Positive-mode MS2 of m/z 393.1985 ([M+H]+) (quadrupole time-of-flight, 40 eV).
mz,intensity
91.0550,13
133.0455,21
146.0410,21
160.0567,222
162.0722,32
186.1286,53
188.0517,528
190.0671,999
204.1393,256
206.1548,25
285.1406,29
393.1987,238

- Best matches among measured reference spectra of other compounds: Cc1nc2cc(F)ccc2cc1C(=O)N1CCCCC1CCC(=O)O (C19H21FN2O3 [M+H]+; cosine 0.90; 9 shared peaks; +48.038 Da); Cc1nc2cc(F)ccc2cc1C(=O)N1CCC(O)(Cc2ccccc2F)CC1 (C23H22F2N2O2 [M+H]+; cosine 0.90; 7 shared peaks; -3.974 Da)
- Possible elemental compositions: C23H30ClFO2 (-1.6 ppm), C24H25FN2O2 (+3.1 ppm), C16H30ClFN6S (-3.3 ppm), C11H30FN6O6P (-9.2 ppm); 85 CHNOPSFCl formulas within 10 ppm
- Which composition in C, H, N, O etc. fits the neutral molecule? C24H25FN2O2
- Product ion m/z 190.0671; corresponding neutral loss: C13H17NO
- Which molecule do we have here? [4-benzyl-1-(7-fluoro-2-methylquinoline-3-carbonyl)piperidin-4-yl]methanol
- Connectivity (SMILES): Cc1nc2cc(F)ccc2cc1C(=O)N1CCC(CO)(Cc2ccccc2)CC1
